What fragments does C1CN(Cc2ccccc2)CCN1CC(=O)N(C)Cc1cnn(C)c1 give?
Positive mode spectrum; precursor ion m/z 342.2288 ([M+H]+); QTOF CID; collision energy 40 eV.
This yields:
- intense (30-100%): 139.087 [C7H11N2O+],95.060 [C5H7N2+],189.139 [C12H17N2+],91.054 [C7H7+]
- moderate (5-30%): 124.064,146.097 [C10H12N+],97.076 [C5H9N2+],70.065 [C4H8N+],155.105 [C7H13N3O+],98.084 [C5H10N2+],123.056 [C6H7N2O+]
- faint (0-5%): 82.065 [C5H8N+]
CCS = 185.5
